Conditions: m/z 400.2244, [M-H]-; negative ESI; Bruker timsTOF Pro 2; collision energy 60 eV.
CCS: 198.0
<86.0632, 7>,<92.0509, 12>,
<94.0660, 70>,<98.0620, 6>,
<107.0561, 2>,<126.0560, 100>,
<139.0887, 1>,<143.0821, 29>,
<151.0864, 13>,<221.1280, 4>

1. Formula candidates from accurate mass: C22H31N3O4 (+0.5 ppm), C18H35F3NO3P (+2.5 ppm), C16H32N7O3P (+3.1 ppm), C19H38ClF2NOS (-3.5 ppm), C14H32FN5O7 (+7.7 ppm); 58 CHNOPSFCl formulas within 10 ppm
2. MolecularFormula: C22H31N3O4
3. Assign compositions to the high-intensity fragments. 151.0864 C8H11N2O-, 143.0821 C6H11N2O2-, 126.0560 C6H8NO2-, 94.0660 C6H8N-, 92.0509 C6H6N-
4. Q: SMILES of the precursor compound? COC1(CO)CCN(C(=O)C(Cc2c[nH]c3ccccc23)NC(=O)C(C)C)CC1
5. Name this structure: N-{1-[4-(hydroxymethyl)-4-methoxypiperidin-1-yl]-3-(1H-indol-3-yl)-1-oxopropan-2-yl}-2-methylpropanamide
